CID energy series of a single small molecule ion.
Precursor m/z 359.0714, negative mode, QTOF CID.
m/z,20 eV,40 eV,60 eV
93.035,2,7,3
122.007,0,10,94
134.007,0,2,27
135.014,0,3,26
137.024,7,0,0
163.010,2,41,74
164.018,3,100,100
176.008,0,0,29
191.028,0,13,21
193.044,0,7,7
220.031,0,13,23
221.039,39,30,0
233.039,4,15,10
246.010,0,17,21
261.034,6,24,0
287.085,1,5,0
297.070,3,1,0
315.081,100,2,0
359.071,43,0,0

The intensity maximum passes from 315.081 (C16H15N2O3S-) at low energy to 164.018 (C8H6NOS-) at high energy.
Q: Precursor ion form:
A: [M-H]-
Q: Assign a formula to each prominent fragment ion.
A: 315.081 C16H15N2O3S-, 233.039 C11H9N2O2S-, 221.039 C10H9N2O2S-, 220.031 C10H8N2O2S-, 191.028 C9H7N2OS-, 164.018 C8H6NOS-, 163.010 C8H5NOS-, 135.014 C7H5NS-
Q: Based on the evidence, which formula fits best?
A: C17H16N2O5S
Q: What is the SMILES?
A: Cc1oc(CN(C)C(=O)c2ccc3c(c2)NC(=O)CS3)cc1C(=O)O
